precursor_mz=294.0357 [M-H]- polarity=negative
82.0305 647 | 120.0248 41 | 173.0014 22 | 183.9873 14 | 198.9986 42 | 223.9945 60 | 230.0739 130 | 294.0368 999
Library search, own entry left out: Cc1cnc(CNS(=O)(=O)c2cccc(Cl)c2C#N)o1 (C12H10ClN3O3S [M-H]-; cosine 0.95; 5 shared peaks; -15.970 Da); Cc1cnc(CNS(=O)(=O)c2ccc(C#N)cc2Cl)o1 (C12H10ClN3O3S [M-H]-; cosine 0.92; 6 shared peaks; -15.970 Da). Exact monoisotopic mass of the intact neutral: 295.0427. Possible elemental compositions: C12H10FN3O3S (+1.0 ppm), C11H9N3O7 (-3.6 ppm), C7H5F4N7O2 (-3.8 ppm), C12H13N3O2S2 (-6.6 ppm); 59 CHNOPSFCl formulas within 10 ppm. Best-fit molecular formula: C12H10FN3O3S. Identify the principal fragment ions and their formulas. 198.9986 C7H4FN2O2S-, 120.0248 C7H3FN-. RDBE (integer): 9. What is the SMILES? Cc1cnc(CNS(=O)(=O)c2cccc(F)c2C#N)o1. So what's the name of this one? 2-cyano-3-fluoro-N-[(5-methyl-1,3-oxazol-2-yl)methyl]benzene-1-sulfonamide. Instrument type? Bruker timsTOF Pro 2. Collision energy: 20/40/60 eV combined. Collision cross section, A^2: 159.2.
